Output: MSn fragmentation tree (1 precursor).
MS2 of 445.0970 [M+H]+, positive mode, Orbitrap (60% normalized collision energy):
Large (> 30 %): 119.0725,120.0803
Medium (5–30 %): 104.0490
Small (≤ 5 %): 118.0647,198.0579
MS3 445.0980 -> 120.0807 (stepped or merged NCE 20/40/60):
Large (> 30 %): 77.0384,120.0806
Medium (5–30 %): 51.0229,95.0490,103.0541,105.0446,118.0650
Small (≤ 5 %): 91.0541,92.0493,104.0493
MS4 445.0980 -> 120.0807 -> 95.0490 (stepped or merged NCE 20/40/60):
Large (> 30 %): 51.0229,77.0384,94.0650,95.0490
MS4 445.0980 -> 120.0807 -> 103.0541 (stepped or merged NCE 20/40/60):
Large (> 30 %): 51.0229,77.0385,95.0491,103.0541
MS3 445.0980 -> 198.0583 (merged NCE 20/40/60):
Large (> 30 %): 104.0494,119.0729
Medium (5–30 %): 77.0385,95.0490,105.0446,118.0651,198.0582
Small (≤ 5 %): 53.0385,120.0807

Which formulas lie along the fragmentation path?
C22H22ClN2O4S+ -(C14H12ClNO4S)-> C8H10N+ -(H3N)-> C8H7+
C22H22ClN2O4S+ -(C13H10ClNO2)-> C9H12NO2S+
So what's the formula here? C22H21ClN2O4S. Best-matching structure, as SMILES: CC(C(=O)Nc1cc(Cl)ccc1Oc1ccccc1)N(c1ccccc1)S(C)(=O)=O.
